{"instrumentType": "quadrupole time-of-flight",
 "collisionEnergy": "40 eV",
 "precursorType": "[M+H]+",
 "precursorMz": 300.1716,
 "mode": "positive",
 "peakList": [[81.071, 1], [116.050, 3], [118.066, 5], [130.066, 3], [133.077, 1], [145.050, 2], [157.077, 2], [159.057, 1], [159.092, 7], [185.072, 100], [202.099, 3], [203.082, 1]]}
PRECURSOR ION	C17H22N3O2+
FORMULA	C17H21N3O2
RDBE	9
SMILES	Cc1c(C(=O)NC2(CO)CCCC2)cnn1-c1ccccc1
